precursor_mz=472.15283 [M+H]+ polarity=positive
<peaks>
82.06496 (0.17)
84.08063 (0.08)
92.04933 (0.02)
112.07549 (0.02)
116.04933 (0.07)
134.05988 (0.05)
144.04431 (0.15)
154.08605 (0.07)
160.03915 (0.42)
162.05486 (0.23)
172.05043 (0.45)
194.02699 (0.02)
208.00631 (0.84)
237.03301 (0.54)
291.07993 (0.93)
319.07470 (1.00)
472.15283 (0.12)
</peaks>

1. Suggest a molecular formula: C23H25N3O6S
2. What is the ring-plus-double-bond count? 13
3. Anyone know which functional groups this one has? amide, methoxy, sulfonamide, benzene ring, pyridine, piperidine
4. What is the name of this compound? N-(2,4-dimethoxyphenyl)-1-[(2-oxo-1,2-dihydroquinolin-6-yl)sulfonyl]piperidine-4-carboxamide
5. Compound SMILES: COc1ccc(NC(=O)C2CCN(S(=O)(=O)c3ccc4[nH]c(=O)ccc4c3)CC2)c(OC)c1
6. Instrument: Orbitrap ID-X
7. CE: merged NCE 20/30/60
